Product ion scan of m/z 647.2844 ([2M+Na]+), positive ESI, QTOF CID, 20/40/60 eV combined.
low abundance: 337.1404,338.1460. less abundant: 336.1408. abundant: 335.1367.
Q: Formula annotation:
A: C18H20N2O3
